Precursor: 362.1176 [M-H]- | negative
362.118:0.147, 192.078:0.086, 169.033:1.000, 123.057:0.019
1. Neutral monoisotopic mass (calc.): 363.1253
2. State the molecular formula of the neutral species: C17H21N3O4S
3. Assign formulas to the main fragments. 192.078 C9H10N3O2-, 169.033 C8H9O2S-
4. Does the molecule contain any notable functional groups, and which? amide; sulfonamide; benzene ring; pyridine
5. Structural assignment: Cc1ccc(NC(=O)CN(C)S(=O)(=O)c2ccc(C)c(C)c2)c(O)n1
6. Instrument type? Bruker timsTOF Pro 2
7. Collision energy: 20 eV
8. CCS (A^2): 176.3
